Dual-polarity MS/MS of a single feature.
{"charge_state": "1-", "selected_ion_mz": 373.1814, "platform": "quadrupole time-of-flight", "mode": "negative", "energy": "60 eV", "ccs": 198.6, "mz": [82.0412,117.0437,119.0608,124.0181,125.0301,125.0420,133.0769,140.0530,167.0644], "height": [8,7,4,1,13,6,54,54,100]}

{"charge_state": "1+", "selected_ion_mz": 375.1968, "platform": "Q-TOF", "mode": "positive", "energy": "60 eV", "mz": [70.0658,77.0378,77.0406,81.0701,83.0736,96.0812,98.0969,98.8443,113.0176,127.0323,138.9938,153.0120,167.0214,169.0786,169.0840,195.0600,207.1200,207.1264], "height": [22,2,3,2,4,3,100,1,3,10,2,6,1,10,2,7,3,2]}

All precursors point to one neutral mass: 374.1887 from 373.1814 as [M-H]-; 374.1895 from 375.1968 as [M+H]+.
1. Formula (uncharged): C18H26N6OS
2. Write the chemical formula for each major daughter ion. from the [M+H]+ precursor, 195.0600 C9H11N2OS+, 169.0786 C8H13N2S+, 127.0323 C5H7N2S+, 98.0969 C6H12N+, 70.0658 C4H8N+
3. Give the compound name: 3-(6-methyl-4,5,6,7-tetrahydro-1,3-benzothiazol-2-yl)-1-[1-(1-methylpiperidin-4-yl)-1H-pyrazol-3-yl]urea
4. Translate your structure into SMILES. C1CN(C)CCC1n1ccc(NC(=O)Nc2nc3c(s2)CC(C)CC3)n1
